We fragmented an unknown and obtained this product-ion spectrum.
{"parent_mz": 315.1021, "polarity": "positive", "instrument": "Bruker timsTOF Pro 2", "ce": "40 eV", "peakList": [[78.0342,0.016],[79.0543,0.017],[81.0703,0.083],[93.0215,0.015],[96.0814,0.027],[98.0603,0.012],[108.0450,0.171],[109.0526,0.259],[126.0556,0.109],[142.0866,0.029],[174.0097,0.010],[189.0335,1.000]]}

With [M+H]+ as the ion type, we get M = 315.1021 - 1.0073 = 314.0948.
Accurate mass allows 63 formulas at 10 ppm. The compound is C13H18N2O5S (+3.8 ppm, 6 rings plus double bonds).
Assign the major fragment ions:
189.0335 C6H9N2O3S+, loss of C7H10O2
126.0556 C6H8NO2+, loss of C7H11NO3S
109.0526 C6H7NO+, loss of C7H12NO4S
108.0450 C6H6NO+, loss of C7H13NO4S
81.0703 C6H9+, loss of C7H10N2O5S
The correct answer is 3-(5-methoxypyridine-3-sulfonamido)cyclohexane-1-carboxylic acid, C13H18N2O5S, SMILES COc1cncc(S(=O)(=O)NC2CCCC(C(=O)O)C2)c1.
